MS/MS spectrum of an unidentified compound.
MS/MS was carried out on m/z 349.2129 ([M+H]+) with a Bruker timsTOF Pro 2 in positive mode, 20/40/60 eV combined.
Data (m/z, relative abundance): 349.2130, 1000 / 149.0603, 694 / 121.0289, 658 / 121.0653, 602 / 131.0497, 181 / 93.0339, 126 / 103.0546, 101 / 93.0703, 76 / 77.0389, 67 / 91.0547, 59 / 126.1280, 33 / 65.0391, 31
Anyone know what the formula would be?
C19H28N2O4
Proposed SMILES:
CCOc1ccccc1C(=O)OCC(=O)NC1CCN(C(C)C)CC1
